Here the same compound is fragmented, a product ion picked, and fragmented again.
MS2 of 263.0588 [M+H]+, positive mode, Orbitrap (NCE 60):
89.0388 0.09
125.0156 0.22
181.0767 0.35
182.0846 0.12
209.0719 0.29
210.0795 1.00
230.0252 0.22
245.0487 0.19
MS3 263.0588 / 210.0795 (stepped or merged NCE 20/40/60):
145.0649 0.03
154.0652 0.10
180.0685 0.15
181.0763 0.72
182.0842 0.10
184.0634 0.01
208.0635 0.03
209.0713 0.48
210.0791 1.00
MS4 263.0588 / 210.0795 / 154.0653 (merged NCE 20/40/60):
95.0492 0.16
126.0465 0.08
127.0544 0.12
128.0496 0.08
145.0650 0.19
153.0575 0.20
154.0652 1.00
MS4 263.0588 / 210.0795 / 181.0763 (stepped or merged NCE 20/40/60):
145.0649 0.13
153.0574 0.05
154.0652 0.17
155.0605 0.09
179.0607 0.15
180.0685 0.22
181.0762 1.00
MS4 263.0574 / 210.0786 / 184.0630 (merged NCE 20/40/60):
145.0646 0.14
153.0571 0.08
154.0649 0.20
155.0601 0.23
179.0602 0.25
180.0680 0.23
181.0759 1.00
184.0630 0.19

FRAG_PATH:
C13H12ClN2O2+, minus ClH2O gives C13H10N2O+, minus CHO gives C12H9N2+
C13H12ClN2O2+, minus ClH2O gives C13H10N2O+, minus C2H2 gives C11H8N2O+
1. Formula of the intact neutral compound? C13H11ClN2O2
2. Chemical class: Pyridines and derivatives / Pyridinecarboxylic acids and derivatives
3. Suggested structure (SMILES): c1(Nc2cccc(Cl)c2C)ncccc1C(=O)O
4. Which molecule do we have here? Clonixin
